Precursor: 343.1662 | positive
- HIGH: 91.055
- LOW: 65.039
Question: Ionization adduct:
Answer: [M+H]+
Question: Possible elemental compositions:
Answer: C22H21F3 (-1.8 ppm), C19H22N2O4 (+2.8 ppm), C17H24F2N2OS (+3.5 ppm), C10H27N6O3PS (-4.0 ppm), C15H24FN4O2P (-9.3 ppm); 57 CHNOPSFCl formulas within 10 ppm
Question: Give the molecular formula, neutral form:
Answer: C19H22N2O4
Question: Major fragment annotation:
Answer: 91.055 C7H7+
Question: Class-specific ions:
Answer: 91.055 = benzyl/tropylium
Question: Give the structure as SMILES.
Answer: COc1coc(C(=O)NC2CN(Cc3ccccc3)CC2C)cc1=O
Question: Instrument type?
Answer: Bruker timsTOF Pro 2
Question: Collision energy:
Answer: 60 eV
Question: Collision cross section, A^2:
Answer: 189.2
